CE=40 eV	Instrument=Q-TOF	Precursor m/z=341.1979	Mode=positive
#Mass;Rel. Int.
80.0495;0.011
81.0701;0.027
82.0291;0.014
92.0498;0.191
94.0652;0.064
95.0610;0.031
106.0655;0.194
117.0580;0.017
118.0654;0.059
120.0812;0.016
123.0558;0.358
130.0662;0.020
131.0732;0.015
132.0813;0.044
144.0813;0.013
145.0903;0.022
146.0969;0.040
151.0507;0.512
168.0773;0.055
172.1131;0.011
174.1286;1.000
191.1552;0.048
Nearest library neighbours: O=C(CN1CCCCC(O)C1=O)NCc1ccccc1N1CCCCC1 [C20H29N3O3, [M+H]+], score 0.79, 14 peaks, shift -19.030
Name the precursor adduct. [M+H]+
Neutral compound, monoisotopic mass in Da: 340.1899
Formula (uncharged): C19H24N4O2
Formula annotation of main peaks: 174.1286 C12H16N+; 168.0773 C7H10N3O2+; 151.0507 C7H7N2O2+; 123.0558 C6H7N2O+; 118.0654 C8H8N+; 106.0655 C7H8N+; 94.0652 C6H8N+; 92.0498 C6H6N+
Can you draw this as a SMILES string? Cc1nc(C(=O)NC(c2cccnc2)C2CCCCC2)c(=O)[nH]c1C
